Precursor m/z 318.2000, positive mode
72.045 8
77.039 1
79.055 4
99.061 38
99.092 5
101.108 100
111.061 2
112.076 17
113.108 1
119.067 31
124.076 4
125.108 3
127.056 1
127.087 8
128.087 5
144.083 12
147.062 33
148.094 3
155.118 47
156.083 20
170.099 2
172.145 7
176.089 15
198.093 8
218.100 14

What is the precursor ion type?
[M+H]+
Which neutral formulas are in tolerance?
C16H29FNO2P (+2.3 ppm), C15H28FN3OS (-3.1 ppm), C15H25F2N3O2 (+3.9 ppm), C8H22F3N9O (+8.8 ppm), C20H25F2N (-8.8 ppm); 16 CHNOPSFCl formulas within 10 ppm
Neutral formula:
C15H25F2N3O2
Product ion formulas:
155.118 C8H15N2O+; 101.108 C5H13N2+; 99.061 C6H8F+
Deduced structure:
CN1CCN(C(=O)CCNC(=O)C2CCCC(F)(F)C2)CC1
Which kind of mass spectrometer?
Bruker timsTOF Pro 2
CE:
40 eV
